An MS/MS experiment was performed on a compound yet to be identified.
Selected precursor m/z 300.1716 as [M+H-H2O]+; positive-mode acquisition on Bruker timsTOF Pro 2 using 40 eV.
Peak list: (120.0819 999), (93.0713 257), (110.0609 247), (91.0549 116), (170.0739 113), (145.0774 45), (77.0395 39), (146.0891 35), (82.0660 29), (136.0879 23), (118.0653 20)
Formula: C17H23N3O3
Groups: alcohol, urea, benzene ring
Smiles: CCc1noc(CC)c1CNC(=O)NCc1ccccc1CO
